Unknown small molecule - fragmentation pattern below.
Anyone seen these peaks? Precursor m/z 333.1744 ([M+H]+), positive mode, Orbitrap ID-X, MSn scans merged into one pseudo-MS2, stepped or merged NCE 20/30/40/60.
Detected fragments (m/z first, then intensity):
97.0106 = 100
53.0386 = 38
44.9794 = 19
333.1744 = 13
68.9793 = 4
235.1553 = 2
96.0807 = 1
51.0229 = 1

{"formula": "C17H24N4OS", "smiles": "s1cccc1CN1CCC(CNC(=O)c2cc(C)nn2C)CC1"}
